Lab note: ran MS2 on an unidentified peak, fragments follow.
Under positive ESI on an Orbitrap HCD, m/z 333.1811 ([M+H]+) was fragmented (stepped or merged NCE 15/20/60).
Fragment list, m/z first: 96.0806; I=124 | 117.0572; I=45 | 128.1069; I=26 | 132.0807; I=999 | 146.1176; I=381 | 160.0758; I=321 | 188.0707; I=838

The [M+H]+ assignment implies a neutral mass of 333.1811 - 1.0073 = 332.1738 Da.
Within 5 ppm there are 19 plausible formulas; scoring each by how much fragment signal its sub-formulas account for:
C9H26FN6O4P +0.3 ppm, 57%
C18H24N2O4 +0.7 ppm, 100%
C11H24N8O2S -1.4 ppm, 58%
C12H25N6O3P +3.8 ppm, 58%
Going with C18H24N2O4 here - most fragments fit it, +0.7 ppm off, RDBE 8.
So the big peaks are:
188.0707 C11H10NO2+, loss of C7H15NO2
160.0758 C10H10NO+, loss of C8H15NO3
146.1176 C7H16NO2+, loss of C11H9NO2
132.0807 C9H10N+, loss of C9H15NO4
96.0806 C6H10N+, loss of C12H15NO4
Substructures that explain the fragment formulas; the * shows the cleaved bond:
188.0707 *C(=O)CN1C(=O)CCc2ccccc21
160.0758 *CN1C(=O)CCc2ccccc21
146.1176 *N1CCC(O)(COC)CC1
The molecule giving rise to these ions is COCC1(O)CCN(C(=O)CN2C(=O)CCc3ccccc32)CC1 (C18H24N2O4).
